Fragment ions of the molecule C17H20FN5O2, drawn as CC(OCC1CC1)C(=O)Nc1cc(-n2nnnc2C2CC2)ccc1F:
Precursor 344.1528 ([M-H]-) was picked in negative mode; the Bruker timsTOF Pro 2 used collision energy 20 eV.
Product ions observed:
224.082=3
240.078=85
269.092=100
324.146=10
344.152=34
